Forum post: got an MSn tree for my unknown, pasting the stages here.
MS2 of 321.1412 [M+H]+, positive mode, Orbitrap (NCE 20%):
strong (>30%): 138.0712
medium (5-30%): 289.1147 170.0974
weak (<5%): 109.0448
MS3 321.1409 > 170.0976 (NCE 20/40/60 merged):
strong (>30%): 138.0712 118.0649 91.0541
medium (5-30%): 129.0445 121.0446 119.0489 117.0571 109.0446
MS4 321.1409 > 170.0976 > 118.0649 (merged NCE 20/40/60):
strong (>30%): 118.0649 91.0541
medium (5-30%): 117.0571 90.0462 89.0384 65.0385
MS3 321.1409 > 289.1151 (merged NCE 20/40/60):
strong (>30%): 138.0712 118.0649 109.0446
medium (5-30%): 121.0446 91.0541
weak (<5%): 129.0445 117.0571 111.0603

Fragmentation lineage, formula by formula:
C17H19F2N2O2+ -(C8H6FNO)-> C9H13FNO+ -(CH5FO)-> C8H8N+
C17H19F2N2O2+ -(CH4O)-> C16H15F2N2O+
FORMULA	C17H18F2N2O2
SMILES	COC(CNC(=O)NCc1ccc(F)cc1)c1cccc(F)c1
